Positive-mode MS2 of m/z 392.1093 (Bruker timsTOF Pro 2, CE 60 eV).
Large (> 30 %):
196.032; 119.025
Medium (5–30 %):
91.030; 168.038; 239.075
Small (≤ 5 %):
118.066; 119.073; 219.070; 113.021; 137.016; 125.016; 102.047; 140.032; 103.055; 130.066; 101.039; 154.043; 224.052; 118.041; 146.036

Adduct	[M+H]+
Formula	C18H16ClF2N5O
Fragments	168.038 C7H4F2N3+
Smiles	O=C(c1ccc2nnc(C(F)F)n2c1)N1CCNC(c2ccccc2Cl)C1
